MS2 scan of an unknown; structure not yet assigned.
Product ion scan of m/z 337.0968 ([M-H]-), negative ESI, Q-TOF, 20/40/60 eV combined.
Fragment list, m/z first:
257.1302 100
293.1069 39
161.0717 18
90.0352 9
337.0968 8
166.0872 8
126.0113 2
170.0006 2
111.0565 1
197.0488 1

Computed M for [M-H]-: 337.0968 + 1.0073 = 338.1041
10 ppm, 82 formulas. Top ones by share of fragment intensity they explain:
C9H19ClN8O2S +0.2 ppm, 100%
C12H20FN2O6P -0.7 ppm, 100%
C16H19ClN2O4 +2.2 ppm, 100%
C15H19N2O5P +2.7 ppm, 100%
The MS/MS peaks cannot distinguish C16H19ClN2O4 from C15H19N2O5P. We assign C16H19ClN2O4 (+2.2 ppm error, RDBE 8).
Consistent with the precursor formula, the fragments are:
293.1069 C15H18ClN2O2-, loss of carbon dioxide (CO2)
257.1302 C15H17N2O2-, loss of CHClO2
166.0872 C9H12NO2-, loss of C7H6ClNO2
161.0717 C9H9N2O-, loss of C7H9ClO3
90.0352 C6H4N-, loss of C10H14ClNO4
In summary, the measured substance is CC(NC(=O)C1CCCC1)C(=O)Nc1ccc(Cl)c(C(=O)O)c1, of composition C16H19ClN2O4.
Stereochemistry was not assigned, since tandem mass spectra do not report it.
